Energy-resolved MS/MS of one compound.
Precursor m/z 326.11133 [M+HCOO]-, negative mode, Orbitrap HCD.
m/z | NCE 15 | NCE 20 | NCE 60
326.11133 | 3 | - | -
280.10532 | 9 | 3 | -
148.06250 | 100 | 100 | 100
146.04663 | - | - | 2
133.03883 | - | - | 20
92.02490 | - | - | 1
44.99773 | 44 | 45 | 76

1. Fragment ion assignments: 148.06250 C6H6N5-; 133.03883 C5H3N5-
2. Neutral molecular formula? C11H15N5O4
3. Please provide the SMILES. CNc1ncnc2c1ncn2C1OC(CO)C(O)C1O
4. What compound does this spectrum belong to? N6-Methyladenosine
